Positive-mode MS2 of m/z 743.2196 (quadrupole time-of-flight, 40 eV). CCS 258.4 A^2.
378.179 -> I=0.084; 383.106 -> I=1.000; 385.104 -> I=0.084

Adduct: [2M+Na]+
Formula: C15H21FN2O5S
